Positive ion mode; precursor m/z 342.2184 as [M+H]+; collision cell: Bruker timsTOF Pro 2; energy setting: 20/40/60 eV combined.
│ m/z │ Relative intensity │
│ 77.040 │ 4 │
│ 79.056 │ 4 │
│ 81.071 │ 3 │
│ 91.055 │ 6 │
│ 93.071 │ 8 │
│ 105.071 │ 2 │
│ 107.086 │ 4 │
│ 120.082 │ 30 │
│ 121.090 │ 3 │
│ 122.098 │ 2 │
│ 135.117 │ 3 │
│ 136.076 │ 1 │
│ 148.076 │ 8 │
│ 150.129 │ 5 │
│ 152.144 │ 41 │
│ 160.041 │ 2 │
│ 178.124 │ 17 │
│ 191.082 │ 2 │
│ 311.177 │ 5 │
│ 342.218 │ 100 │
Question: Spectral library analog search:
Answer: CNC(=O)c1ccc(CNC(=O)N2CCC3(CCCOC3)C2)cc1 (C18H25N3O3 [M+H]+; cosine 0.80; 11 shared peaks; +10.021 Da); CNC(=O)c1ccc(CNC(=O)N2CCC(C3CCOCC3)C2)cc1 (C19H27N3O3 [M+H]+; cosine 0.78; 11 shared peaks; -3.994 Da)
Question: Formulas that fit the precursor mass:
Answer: C12H29ClFN7O (+1.5 ppm), C20H27N3O2 (+2.3 ppm), C15H33FNO4P (-5.9 ppm), C13H32FN5S2 (+8.2 ppm); 29 CHNOPSFCl formulas within 10 ppm
Question: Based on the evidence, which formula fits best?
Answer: C20H27N3O2
Question: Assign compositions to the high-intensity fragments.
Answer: 178.124 C11H16NO+; 152.144 C10H18N+; 148.076 C9H10NO+; 120.082 C8H10N+; 93.071 C7H9+
Question: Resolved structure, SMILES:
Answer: CNC(=O)c1ccc(CNC(=O)N2CCCC3(CC=CCC3)C2)cc1
